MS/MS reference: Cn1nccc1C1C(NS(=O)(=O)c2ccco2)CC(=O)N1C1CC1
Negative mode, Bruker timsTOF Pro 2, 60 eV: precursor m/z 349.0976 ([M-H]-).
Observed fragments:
	Mz:65.9988 rel_int:3
	Mz:67.0195 rel_int:9
	Mz:77.9659 rel_int:100
	Mz:79.0193 rel_int:9
	Mz:98.0255 rel_int:3
	Mz:107.0383 rel_int:5
	Mz:130.9803 rel_int:11
	Mz:134.0243 rel_int:32
	Mz:145.9916 rel_int:50
